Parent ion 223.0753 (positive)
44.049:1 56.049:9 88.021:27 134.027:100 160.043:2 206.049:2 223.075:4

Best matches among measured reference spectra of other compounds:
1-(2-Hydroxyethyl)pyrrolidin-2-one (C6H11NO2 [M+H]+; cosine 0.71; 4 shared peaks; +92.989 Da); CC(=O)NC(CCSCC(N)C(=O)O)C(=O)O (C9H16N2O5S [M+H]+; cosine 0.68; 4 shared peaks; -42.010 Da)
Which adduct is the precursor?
[M+H]+
Proposed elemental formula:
C7H14N2O4S
What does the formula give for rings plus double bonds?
2
Which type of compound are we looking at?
Carboxylic acids and derivatives / Amino acids, peptides, and analogues
State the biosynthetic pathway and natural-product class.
Amino acids and Peptides; Small peptides
SMILES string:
NC(CCSCC(N)C(=O)O)C(=O)O
Record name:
L-cystathionine
Detected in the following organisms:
Caenorhabditis elegans, Spinacia oleracea, Homo sapiens
Instrument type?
Orbitrap ID-X
Energy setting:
NCE 20%
